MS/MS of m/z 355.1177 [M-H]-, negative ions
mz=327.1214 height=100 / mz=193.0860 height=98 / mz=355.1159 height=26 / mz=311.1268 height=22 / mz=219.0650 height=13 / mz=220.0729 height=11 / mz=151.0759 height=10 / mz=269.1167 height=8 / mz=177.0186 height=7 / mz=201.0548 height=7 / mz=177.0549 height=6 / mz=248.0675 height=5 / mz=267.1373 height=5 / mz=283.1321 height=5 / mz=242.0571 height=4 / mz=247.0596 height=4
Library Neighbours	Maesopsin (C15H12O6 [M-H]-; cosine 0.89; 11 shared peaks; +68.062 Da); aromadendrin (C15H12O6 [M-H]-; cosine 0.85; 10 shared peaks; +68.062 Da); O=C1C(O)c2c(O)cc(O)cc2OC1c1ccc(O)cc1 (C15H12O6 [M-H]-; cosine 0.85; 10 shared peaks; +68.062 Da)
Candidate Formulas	C8H20F4N6O3S (-1.1 ppm), C16H24F4S2 (-1.6 ppm), C10H18F2N6O6 (-1.7 ppm), C11H19F3N6O2S (+2.1 ppm), C20H20O6 (-2.8 ppm); 45 CHNOPSFCl formulas within 5 ppm
Formula	C20H20O6
Precursor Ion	C20H19O6-
Instrument	Orbitrap ID-X
Collision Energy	NCE 30%
